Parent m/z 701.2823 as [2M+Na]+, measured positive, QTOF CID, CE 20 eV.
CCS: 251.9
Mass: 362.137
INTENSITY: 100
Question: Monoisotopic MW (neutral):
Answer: 339.1471
Question: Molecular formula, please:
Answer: C20H21NO4
